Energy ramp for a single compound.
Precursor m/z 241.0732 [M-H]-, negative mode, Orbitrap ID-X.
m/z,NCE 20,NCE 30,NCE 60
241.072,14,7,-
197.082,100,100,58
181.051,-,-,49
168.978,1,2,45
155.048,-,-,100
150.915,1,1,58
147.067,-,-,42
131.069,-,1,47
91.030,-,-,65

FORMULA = C12H10N4O2
SMILES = Cn1cc(-c2cn3ccc(C(=O)O)cc3n2)cn1
